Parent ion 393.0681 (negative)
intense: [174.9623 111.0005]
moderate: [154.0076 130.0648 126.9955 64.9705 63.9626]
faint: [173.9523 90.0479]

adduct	[M-H]-
neutral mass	394.0754
candidate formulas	C18H19ClN2O4S (-0.1 ppm), C11H18F3N2O8P (+0.2 ppm), C10H19N8O3PS2 (-1.4 ppm), C15H14F4N2O6 (-8.7 ppm), C14H20F5O3PS (-9.4 ppm); 213 CHNOPSFCl formulas within 10 ppm
formula	C18H19ClN2O4S
fragments	174.9623 C6H4ClO2S-; 130.0648 C9H8N-; 111.0005 C6H4Cl-; 64.9705 HO2S-; 63.9626 O2S-
name	4-{[4-(3-chlorobenzenesulfonyl)piperazin-1-yl]methyl}benzoic acid
smiles	O=C(O)c1ccc(CN2CCN(S(=O)(=O)c3cccc(Cl)c3)CC2)cc1
instrument	Bruker timsTOF Pro 2
collision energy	60 eV
ccs	182.2
